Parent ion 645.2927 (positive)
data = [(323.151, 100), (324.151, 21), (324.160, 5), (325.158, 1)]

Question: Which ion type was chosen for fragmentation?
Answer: [2M+H]+
Question: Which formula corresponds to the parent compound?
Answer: C18H18N4O2
Question: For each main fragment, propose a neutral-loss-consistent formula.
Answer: 323.151 C18H19N4O2+
Question: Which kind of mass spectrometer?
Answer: Bruker timsTOF Pro 2
Question: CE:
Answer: 20 eV
Question: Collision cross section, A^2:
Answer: 272.6
